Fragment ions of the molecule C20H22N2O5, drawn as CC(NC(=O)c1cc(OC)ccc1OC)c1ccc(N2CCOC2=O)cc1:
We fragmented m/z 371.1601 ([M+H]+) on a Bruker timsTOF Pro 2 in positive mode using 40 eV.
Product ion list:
mz: [77.0392,79.0548,103.0545,104.0622,105.0699,117.0577,118.0654,129.0702,130.0657,131.0733,144.0807,146.0966,165.0551,190.0866]
rel: [2,2,3,5,9,3,10,3,6,12,3,61,27,100]
label: ["C6H5+","C6H7+","C8H7+","C8H8+","C8H9+","C8H7N+","C8H8N+","C10H9+","C9H8N+","C9H9N+","C10H10N+","C10H12N+","C9H9O3+","C11H12NO2+"]
